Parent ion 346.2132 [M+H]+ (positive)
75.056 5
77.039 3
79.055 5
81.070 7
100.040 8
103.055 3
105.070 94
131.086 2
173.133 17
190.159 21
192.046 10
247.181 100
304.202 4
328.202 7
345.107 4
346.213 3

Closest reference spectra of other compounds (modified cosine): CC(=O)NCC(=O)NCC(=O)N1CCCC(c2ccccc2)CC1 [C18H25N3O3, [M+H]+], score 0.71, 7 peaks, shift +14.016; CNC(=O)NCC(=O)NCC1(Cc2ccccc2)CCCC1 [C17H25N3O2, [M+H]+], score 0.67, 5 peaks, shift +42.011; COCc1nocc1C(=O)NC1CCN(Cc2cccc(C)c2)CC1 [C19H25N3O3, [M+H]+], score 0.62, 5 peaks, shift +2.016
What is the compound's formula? C19H27N3O3
Formula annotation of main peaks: 247.181 C15H23N2O+; 190.159 C13H20N+; 173.133 C13H17+; 105.070 C8H9+; 100.040 C4H6NO2+
Proposed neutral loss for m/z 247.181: C4H5NO2
Which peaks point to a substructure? 77.039 = phenyl
Top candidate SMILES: CC(=O)NCC(=O)NCC(=O)NCC1(c2cccc(C)c2)CCCC1
Instrument: Bruker timsTOF Pro 2
CE: stepped 20/40/60 eV
CCS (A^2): 186.1
